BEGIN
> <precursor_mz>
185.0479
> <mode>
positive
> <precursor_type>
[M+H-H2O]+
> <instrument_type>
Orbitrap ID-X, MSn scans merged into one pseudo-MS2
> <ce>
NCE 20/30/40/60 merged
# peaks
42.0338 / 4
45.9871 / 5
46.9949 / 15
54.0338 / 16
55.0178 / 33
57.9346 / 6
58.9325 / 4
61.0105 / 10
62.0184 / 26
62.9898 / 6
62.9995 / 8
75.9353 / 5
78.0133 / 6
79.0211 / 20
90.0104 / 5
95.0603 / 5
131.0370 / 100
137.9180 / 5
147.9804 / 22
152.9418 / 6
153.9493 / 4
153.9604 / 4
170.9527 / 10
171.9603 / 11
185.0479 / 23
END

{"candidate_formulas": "C8H11ClN2O2 (+1.4 ppm), C7H11N2O3P (+2.3 ppm), C5H12ClFN2O3 (-4.3 ppm); 4 CHNOPSFCl formulas within 5 ppm", "formula": "C8H11ClN2O2", "smiles": "Cc1nn(CCC(=O)O)c(C)c1Cl"}
